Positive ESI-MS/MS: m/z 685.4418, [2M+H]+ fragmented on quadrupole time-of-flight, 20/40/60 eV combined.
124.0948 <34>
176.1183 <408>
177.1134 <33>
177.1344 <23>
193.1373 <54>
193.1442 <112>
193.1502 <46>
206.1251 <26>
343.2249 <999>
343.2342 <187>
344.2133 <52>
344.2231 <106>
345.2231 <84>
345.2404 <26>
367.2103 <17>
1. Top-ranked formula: C18H26N6O
2. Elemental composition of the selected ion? C36H53N12O2+
3. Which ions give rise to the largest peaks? 343.2249 C18H27N6O+, 193.1442 C10H17N4+, 177.1134 C9H13N4+, 176.1183 C10H14N3+
4. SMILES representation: Cc1nn(C)c(C)c1CC(=O)N1CCCC1c1ccc(N(C)C)nn1
